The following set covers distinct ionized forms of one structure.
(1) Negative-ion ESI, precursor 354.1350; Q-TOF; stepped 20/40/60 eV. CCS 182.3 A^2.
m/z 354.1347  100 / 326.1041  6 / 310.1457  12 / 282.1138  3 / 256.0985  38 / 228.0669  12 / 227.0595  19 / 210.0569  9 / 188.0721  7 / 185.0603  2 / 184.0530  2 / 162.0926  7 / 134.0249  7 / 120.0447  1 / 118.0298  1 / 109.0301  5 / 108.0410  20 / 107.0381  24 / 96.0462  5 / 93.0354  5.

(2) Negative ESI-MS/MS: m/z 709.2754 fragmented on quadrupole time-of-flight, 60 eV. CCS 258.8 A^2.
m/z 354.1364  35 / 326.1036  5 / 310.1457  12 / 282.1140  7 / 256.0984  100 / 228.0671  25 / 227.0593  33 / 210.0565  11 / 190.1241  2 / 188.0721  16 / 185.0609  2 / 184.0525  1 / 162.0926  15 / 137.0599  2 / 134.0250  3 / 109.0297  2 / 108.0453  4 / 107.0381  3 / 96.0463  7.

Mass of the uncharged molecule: 355.1423 from 354.1350 as [M-H]-; 355.1413 from 709.2754 as [2M-H]-.
Formula	C20H21NO5
Fragments	from the [2M-H]- precursor, 354.1364 C20H20NO5-, 256.0984 C15H14NO3-, 228.0671 C13H10NO3-, 188.0721 C11H10NO2-, 162.0926 C10H12NO-
Smiles	CCOc1ccccc1Oc1ccccc1C(=O)N1CCC(C(=O)O)C1
Name	1-[2-(2-ethoxyphenoxy)benzoyl]pyrrolidine-3-carboxylic acid
